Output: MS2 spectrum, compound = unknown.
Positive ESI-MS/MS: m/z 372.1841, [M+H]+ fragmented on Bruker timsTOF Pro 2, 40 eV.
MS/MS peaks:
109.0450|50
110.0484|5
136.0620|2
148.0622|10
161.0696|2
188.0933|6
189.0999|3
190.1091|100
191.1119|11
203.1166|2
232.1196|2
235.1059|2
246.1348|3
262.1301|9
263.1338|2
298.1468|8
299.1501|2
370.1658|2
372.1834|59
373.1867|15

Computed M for [M+H]+: 372.1841 - 1.0073 = 371.1768
10 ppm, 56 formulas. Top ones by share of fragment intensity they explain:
C16H23F2N5O3 -0.2 ppm, 93%
C18H27ClFN3O2 -2.0 ppm, 92%
C19H22FN5O2 +2.9 ppm, 94%
C18H26FNO6 +6.5 ppm, 92%
C14H20F3N9 -6.9 ppm, 91%
Both C19H22FN5O2 and C16H23F2N5O3 annotate the same product ions, yet the formula is C19H22FN5O2 (+2.9 ppm, RDBE 11).
Peak-by-peak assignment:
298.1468 C16H17FN5+, loss of C3H6O2 (methyl acetate or propionic acid)
262.1301 C12H16N5O2+, loss of C7H7F
246.1348 C12H16N5O+, loss of C7H7FO
190.1091 C9H12N5+, loss of C10H11FO2
188.0933 C9H10N5+, loss of C10H13FO2
148.0622 C6H6N5+, loss of C13H17FO2
109.0450 C7H6F+, loss of C12H17N5O2; fluorobenzyl
Assign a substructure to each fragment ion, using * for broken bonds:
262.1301 *OCC(O)Cn1cnc2c(N3CCCC3)ncnc21
246.1348 *CC(O)Cn1cnc2c(N3CCCC3)ncnc21
190.1091 *n1cnc2c(N3CCCC3)ncnc21
188.0933 *n1cnc2c(N3CCCC3)ncnc21
Spectrum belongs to 1-[(2-fluorophenyl)methoxy]-3-[6-(pyrrolidin-1-yl)-9H-purin-9-yl]propan-2-ol (C19H22FN5O2); structure given as c1ccc(F)c(COCC(O)Cn2cnc3c(N4CCCC4)ncnc32)c1.
